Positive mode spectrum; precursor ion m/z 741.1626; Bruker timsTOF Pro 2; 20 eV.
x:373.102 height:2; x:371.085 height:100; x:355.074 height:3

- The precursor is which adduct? [2M+H]+
- Neutral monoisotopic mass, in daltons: 370.0769
- Which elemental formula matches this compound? C14H18N4O4S2
- Precursor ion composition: C28H37N8O8S4+
- What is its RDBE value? 8
